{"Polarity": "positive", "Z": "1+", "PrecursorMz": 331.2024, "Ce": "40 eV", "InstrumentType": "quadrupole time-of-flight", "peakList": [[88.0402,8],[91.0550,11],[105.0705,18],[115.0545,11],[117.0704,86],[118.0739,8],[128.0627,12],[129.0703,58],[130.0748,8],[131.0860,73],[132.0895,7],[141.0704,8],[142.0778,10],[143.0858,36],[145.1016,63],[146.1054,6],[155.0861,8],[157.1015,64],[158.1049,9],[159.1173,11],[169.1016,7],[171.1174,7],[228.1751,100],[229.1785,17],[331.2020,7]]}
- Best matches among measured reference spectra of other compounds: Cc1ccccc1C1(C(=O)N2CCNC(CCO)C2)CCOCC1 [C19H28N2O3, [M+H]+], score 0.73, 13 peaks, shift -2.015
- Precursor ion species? [M+H]+
- Formula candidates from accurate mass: C16H27FN2O4 (-1.1 ppm), C10H28FN6O3P (+2.0 ppm), C19H26N2O3 (+2.4 ppm); 26 CHNOPSFCl formulas within 10 ppm
- Neutral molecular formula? C19H26N2O3
- Ion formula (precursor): C19H27N2O3+
- Major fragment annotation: 228.1751 C16H22N+; 157.1015 C12H13+; 145.1016 C11H13+; 131.0860 C10H11+; 117.0704 C9H9+
- Structure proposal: O=C(O)CNC(=O)CN1CCCC2(CCCCc3ccccc32)C1
